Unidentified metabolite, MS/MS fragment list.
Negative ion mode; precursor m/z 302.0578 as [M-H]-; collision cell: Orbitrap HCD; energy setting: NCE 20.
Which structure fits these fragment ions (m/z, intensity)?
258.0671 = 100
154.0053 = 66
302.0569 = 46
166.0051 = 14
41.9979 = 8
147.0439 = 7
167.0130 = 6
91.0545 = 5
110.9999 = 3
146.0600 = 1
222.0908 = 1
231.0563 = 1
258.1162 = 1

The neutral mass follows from [M-H]- as 302.0578 + 1.0073 = 303.0651 Da.
Elemental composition C16H14ClNO3 (-3.8 ppm, RDBE 10), picked from 27 formulas within 5 ppm.
Main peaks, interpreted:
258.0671 C15H13ClNO-, loss of carbon dioxide (CO2)
166.0051 C8H5ClNO-, loss of C8H8O2
154.0053 C7H5ClNO-, loss of C9H8O2
147.0439 C9H7O2-, loss of C7H6ClNO
91.0545 C7H7-, loss of C9H6ClNO3
41.9979 CNO-, loss of C15H13ClO2; cyanate
Which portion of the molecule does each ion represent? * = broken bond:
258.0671 *C(Cc1ccccc1)NC(=O)c1ccc(Cl)cc1
166.0051 *C(*)NC(=O)c1ccc(Cl)cc1
154.0053 *NC(=O)c1ccc(Cl)cc1
147.0439 *C(Cc1ccccc1)C(=O)O
Formula C16H14ClNO3 - structure O=C(NC(Cc1ccccc1)C(=O)O)c1ccc(Cl)cc1.
What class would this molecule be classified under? Carboxylic acids and derivatives / Amino acids, peptides, and analogues
